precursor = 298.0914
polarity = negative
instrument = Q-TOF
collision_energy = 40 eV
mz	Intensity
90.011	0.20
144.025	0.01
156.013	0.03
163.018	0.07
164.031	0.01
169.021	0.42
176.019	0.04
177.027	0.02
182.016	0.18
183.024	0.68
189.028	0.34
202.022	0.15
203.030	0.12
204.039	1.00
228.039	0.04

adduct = [M-H]-
formula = C15H11F2N5
smiles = Cn1cc(CNc2c(C#N)cnc3c(F)cc(F)cc23)cn1
